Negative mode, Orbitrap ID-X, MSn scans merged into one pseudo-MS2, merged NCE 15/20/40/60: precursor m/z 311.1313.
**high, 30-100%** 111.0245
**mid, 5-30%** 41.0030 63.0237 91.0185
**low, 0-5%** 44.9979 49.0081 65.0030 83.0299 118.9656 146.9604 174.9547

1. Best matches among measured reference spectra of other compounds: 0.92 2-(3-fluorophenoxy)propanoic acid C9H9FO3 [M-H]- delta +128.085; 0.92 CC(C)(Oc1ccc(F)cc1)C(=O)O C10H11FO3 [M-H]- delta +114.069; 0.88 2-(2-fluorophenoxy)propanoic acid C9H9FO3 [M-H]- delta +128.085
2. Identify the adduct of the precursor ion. [M-H]-
3. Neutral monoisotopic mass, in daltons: 312.1386
4. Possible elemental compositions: C17H17FN4O (-0.2 ppm), C13H26Cl2N2O2 (+4.6 ppm), C10H14F2N10 (+4.7 ppm); 18 CHNOPSFCl formulas within 5 ppm
5. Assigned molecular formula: C17H17FN4O
6. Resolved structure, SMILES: C1(c2cc3c(NCCOc4ccc(F)cc4)nccn3n2)CC1
